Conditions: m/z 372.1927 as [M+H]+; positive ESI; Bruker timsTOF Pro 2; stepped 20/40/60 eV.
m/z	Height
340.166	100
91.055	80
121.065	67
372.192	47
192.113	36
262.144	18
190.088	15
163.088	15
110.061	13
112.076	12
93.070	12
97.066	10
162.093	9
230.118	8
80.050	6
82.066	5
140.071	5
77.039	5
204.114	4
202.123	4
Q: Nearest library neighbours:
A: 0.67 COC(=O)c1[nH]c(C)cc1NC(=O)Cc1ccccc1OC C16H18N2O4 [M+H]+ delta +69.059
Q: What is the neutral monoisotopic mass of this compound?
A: 371.1845
Q: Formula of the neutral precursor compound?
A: C20H25N3O4
Q: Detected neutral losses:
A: CH4O (methanol) to 340.166
Q: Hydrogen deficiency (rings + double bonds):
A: 10
Q: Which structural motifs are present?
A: amide, methoxy, benzene ring, piperidine
Q: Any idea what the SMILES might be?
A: COC1(c2nc(C3CC3)no2)CCN(C(=O)COc2ccccc2C)CC1
Q: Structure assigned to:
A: 1-[4-(3-cyclopropyl-1,2,4-oxadiazol-5-yl)-4-methoxypiperidin-1-yl]-2-(2-methylphenoxy)ethan-1-one
